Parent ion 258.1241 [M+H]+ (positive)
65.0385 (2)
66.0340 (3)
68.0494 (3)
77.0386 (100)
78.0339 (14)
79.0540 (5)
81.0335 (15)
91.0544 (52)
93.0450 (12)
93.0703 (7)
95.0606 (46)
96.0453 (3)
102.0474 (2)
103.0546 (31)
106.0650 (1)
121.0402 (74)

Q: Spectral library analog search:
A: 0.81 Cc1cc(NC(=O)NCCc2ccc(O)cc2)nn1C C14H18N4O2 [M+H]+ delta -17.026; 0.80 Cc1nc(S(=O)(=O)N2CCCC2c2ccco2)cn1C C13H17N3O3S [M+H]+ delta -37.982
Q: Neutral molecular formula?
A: C14H15N3O2
Q: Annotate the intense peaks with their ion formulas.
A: 121.0402 C6H5N2O+; 103.0546 C8H7+; 95.0606 C5H7N2+; 91.0544 C7H7+; 77.0386 C6H5+
Q: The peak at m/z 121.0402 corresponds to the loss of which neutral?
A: C8H11NO
Q: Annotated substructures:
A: urea, pyridine, pyrrolidine, furan
Q: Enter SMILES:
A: O=C(Nc1ccncc1)N1CCCC1c1ccco1
Q: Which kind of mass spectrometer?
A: Bruker timsTOF Pro 2
Q: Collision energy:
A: 60 eV
Q: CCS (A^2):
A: 158.4
